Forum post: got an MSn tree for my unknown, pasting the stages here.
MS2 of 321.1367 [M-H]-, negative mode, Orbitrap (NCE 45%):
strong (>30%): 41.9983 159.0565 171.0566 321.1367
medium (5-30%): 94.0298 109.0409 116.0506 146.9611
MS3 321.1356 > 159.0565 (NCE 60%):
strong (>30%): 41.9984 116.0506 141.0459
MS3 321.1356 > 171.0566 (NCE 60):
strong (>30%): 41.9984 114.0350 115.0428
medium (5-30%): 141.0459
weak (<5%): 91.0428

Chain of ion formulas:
C18H17N4O2- -(C9H10N2O)-> C9H7N2O-
C18H17N4O2- -(C8H10N2O)-> C10H7N2O-
Formula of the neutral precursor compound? C18H18N4O2. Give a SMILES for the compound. Cc1ccc(=O)n(CC2CN(C(=O)c3ccc4cc[nH]c4c3)C2)n1.
